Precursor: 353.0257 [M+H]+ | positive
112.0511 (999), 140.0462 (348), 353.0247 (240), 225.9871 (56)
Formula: C13H13BrN4O3
Precursor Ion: C13H14BrN4O3+
Fragments: 225.9871 C9H9BrNO+; 140.0462 C5H6N3O2+; 112.0511 C4H6N3O+
Smiles: n1(C)cnn(CC(=O)N2CCOc3c(Br)cccc32)c1=O
Name: 1-[2-(8-bromo-3,4-dihydro-2H-1,4-benzoxazin-4-yl)-2-oxoethyl]-4-methyl-4,5-dihydro-1H-1,2,4-triazol-5-one
Instrument: Bruker timsTOF Pro 2
Collision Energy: 20 eV
